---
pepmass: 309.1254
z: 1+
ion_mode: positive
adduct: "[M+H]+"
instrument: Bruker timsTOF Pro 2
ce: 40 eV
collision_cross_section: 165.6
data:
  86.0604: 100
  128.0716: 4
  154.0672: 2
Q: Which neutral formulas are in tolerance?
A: C8H17FN8O2S (+0.7 ppm), C15H17FN2O4 (+2.9 ppm), C13H19F3N2OS (+3.6 ppm), C13H22F2N2S2 (-3.6 ppm), C16H18F2N2S (+7.3 ppm); 44 CHNOPSFCl formulas within 10 ppm
Q: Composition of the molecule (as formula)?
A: C15H17FN2O4
Q: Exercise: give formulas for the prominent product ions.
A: 128.0716 C6H10NO2+, 86.0604 C4H8NO+
Q: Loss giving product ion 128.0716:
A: C9H8FNO2
Q: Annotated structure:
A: CC(=O)N1CCOC(C(=O)N2CCOc3ccc(F)cc32)C1
Q: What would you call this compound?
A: 1-[2-(6-fluoro-3,4-dihydro-2H-1,4-benzoxazine-4-carbonyl)morpholin-4-yl]ethan-1-one
